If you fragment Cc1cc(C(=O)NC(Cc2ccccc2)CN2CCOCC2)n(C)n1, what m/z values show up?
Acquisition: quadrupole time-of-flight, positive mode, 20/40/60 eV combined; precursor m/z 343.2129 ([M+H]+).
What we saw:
**Dominant, > 30 %** 117.070, 123.056, 256.145, 343.214
**Intermediate, 5–30 %** 91.054, 97.076, 115.055
**Minor, ≤ 5 %** 140.082
